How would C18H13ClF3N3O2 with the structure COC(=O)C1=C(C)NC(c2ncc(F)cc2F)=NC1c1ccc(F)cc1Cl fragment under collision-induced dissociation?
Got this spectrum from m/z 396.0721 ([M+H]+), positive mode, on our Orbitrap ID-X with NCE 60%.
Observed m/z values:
133.0446 141; 141.0258 240 <C6H3F2N2+>; 146.0526 130; 155.0058 393; 159.0604 196 <C11H8F+>; 160.0555 999 <C10H7FN+>; 160.0686 546; 161.0635 315 <C10H8FN+>; 173.0167 128; 178.0665 125; 180.0138 210; 183.0010 349; 188.0508 736 <C11H7FNO+>; 196.0324 238 <C10H8ClFN+>; 207.0020 110; 224.0279 105
